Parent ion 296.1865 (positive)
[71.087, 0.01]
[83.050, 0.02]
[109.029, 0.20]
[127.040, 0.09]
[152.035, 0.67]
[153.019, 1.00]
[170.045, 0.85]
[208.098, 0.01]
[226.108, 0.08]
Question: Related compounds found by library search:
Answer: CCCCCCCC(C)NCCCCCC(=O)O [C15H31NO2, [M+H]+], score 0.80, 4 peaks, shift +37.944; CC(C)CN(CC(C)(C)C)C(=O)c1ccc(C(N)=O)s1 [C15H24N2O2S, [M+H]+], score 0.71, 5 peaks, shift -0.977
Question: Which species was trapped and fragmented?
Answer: [M+H]+
Question: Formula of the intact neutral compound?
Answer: C16H25NO4
Question: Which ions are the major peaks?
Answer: 226.108 C11H16NO4+; 170.045 C7H8NO4+; 153.019 C7H5O4+; 152.035 C7H6NO3+; 127.040 C6H7O3+; 109.029 C6H5O2+
Question: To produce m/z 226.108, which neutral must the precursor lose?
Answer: C5H10
Question: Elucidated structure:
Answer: Cc1cc(C(=O)N(CC(C)C)CC(C)(C)C)oc1C(=O)O
Question: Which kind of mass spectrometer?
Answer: Bruker timsTOF Pro 2
Question: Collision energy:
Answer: 40 eV
Question: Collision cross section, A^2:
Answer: 175.1
